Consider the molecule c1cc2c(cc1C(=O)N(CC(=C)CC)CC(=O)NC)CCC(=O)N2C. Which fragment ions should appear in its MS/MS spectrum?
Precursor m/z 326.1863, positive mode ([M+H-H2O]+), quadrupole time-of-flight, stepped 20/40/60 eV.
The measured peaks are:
strong (>30%): 128.0625 171.0809 188.1074 326.1863
medium (5-30%): 115.0544 127.0542 143.0495 143.0860
weak (<5%): 91.0541 131.0854 141.0704 159.0807 308.1754
Collision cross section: 175.8
